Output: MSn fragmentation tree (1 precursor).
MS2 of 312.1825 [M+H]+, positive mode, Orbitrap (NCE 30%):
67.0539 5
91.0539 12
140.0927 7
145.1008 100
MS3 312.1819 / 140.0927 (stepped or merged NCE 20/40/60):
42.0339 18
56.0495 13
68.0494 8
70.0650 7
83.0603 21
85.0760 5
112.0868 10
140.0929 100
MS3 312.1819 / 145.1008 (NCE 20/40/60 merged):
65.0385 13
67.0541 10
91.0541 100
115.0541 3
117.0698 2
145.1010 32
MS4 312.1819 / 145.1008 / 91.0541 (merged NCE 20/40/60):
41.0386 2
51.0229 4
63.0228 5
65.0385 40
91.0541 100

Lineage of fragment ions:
C17H22N5O+, minus C12H12O gives C5H10N5+
C17H22N5O+, minus C6H9N5O gives C11H13+, minus C4H6 gives C7H7+
{"formula": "C17H21N5O", "smiles": "O=C(N1CCC(c2nn[nH]n2)C1)C1(c2ccccc2)CCCC1"}
